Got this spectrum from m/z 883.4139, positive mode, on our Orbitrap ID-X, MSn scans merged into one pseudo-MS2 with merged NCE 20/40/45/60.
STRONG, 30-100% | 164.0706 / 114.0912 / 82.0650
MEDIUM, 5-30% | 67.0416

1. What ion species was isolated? [M+H]+
2. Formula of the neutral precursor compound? C49H54N8O8
3. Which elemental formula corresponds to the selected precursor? C49H55N8O8+
4. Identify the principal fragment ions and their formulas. 164.0706 C9H10NO2+, 114.0912 C6H12NO+, 82.0650 C5H8N+
5. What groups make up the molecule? amide, methoxy, carbamate, benzene ring, pyrrolidine, imidazole
6. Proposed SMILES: C1(c2nc3c(ccc4cc5c(cc43)OCc3cc(-c4cnc(C6CC(COC)CN6C(=O)C(NC(=O)OC)c6ccccc6)[nH]4)ccc3-5)[nH]2)CCC(C)N1C(=O)C(NC(=O)OC)C(C)C
7. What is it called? Velpatasvir
